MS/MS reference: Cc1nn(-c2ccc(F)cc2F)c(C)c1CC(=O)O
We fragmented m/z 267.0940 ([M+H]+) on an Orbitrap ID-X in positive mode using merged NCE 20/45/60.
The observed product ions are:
267.0937, int 100 = C13H13F2N2O2+ / 221.0883, int 95 = C12H11F2N2+ / 180.0617, int 24 / 133.0446, int 23 / 154.0460, int 23 / 179.0540, int 7 / 166.0461, int 7 / 160.0555, int 5
